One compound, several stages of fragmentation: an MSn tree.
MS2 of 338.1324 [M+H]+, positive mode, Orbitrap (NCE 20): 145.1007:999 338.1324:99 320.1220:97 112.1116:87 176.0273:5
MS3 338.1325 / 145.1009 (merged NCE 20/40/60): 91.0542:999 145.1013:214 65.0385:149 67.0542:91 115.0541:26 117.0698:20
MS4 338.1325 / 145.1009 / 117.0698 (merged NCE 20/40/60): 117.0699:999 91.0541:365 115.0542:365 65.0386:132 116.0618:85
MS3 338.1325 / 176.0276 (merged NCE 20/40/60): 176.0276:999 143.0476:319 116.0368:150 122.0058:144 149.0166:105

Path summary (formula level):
C19H20N3OS+, minus C8H7N3OS gives C11H13+, minus C2H4 gives C9H9+
C19H20N3OS+, minus C11H14O gives C8H6N3S+
1. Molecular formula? C19H19N3OS
2. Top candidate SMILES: Cc1ccc2nsnc2c1NC(=O)C1(c2ccccc2)CCCC1
